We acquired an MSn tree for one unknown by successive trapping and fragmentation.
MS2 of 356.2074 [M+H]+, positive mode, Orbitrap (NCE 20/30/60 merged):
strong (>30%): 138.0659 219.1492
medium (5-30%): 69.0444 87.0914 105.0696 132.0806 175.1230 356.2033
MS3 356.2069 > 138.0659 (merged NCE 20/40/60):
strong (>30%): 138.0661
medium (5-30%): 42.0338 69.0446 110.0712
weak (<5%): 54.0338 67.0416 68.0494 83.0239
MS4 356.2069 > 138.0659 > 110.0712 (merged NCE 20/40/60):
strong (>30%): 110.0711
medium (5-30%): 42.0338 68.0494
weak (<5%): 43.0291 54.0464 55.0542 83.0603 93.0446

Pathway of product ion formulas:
C19H26N5O2+ -(C13H18N2O)-> C6H8N3O+ -(CO)-> C5H8N3+
Q: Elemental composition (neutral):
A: C19H25N5O2
Q: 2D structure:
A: Cc1ccc(CC(=O)N2CCN(C(=O)Nc3cc(C)nn3C)CC2)cc1
